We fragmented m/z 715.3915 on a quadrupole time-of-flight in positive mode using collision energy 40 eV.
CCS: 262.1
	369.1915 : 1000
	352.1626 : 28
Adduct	[2M+Na]+
Neutral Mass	346.2005
Formula	C18H26N4O3
